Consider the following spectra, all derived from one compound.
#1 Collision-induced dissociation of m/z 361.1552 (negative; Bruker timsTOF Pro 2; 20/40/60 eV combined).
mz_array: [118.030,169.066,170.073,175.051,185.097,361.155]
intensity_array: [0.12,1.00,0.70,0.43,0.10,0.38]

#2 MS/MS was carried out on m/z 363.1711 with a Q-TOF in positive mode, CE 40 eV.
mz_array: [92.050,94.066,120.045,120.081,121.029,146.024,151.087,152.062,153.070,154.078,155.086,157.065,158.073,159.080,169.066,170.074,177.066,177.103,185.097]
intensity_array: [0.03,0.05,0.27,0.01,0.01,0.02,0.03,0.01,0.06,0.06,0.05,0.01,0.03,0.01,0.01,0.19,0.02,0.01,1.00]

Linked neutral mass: 362.1625 from 361.1552 as [M-H]-; 362.1638 from 363.1711 as [M+H]+
Formula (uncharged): C22H22N2O3
Fragment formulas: from the [M+H]+ precursor, 185.097 C13H13O+; 170.074 C12H10O+; 154.078 C12H10+; 153.070 C12H9+; 120.045 C7H6NO+
Putative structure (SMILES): CNC(=O)c1ccc(NC(=O)C(C)c2ccc3cc(OC)ccc3c2)cc1
